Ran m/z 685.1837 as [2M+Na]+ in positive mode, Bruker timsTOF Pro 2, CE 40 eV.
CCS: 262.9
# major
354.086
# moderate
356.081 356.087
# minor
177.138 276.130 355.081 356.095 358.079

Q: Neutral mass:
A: 331.0975
Q: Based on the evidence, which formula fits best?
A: C18H18ClNO3
Q: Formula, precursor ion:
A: C36H36Cl2N2NaO6+
Q: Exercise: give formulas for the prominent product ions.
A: 354.086 C18H18ClNNaO3+
